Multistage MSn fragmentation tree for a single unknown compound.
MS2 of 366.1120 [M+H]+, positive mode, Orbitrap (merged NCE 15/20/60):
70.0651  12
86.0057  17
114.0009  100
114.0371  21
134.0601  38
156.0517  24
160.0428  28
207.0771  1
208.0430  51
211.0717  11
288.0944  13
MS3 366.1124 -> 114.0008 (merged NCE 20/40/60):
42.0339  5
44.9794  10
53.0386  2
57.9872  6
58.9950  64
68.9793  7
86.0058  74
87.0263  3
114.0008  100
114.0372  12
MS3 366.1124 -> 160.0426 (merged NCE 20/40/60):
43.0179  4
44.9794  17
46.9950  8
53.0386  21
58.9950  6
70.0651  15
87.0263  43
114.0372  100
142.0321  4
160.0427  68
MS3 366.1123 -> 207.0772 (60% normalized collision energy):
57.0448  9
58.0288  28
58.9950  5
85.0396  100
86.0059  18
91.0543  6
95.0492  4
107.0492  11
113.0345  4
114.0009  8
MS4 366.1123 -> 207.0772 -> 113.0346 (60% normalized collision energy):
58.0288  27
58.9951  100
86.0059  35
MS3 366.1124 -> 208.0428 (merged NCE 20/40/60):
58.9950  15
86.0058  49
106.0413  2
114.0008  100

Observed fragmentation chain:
C16H20N3O5S+ -(C12H16N2O4)-> C4H4NOS+
C16H20N3O5S+ -(C10H10N2O3)-> C6H10NO2S+
C16H20N3O5S+ -(C6H9NO2S)-> C10H11N2O3+ -(C6H6O)-> C4H5N2O2+
C16H20N3O5S+ -(C6H10N2O3)-> C10H10NO2S+
Question: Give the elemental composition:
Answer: C16H19N3O5S
Question: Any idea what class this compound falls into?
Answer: Beta lactams
Question: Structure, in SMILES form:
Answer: CC1(C)SC2C(NC(=O)C(N)c3ccc(O)cc3)C(=O)N2C1C(=O)O
Question: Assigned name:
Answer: amoxicillin
